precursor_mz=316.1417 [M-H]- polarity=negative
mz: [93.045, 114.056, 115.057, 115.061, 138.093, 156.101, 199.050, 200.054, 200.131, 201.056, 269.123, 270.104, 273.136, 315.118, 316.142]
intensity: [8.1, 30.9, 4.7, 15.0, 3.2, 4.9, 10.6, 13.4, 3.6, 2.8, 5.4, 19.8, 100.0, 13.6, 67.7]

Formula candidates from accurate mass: C15H19N5O3 (+0.6 ppm), C14H24ClN3O3 (-5.2 ppm), C10H25F2N5S2 (-9.4 ppm); 31 CHNOPSFCl formulas within 10 ppm. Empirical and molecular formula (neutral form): C15H19N5O3. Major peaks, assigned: 93.045 C5H5N2-. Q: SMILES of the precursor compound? Cc1cnn(CC2CCCN2C(=O)Cn2ccc(=O)[nH]c2=O)c1. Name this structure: 1-(2-{2-[(4-methyl-1H-pyrazol-1-yl)methyl]pyrrolidin-1-yl}-2-oxoethyl)-1,2,3,4-tetrahydropyrimidine-2,4-dione. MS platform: Bruker timsTOF Pro 2. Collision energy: 20 eV. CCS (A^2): 185.7.
